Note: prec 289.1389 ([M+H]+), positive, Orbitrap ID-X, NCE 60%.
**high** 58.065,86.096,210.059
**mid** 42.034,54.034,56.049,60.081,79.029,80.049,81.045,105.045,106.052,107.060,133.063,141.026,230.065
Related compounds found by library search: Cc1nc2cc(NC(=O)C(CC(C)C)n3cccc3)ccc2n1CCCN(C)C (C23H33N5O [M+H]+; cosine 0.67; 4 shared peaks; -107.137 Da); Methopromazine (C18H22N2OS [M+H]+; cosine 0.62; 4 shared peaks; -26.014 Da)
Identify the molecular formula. C11H15F3N6
Formula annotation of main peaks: 210.059 C8H6F2N5+; 86.096 C5H12N+; 60.081 C3H10N+; 58.065 C3H8N+; 54.034 C3H4N+
Structure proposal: CCN(C)CCNc1ccc2nnc(C(F)(F)F)n2n1
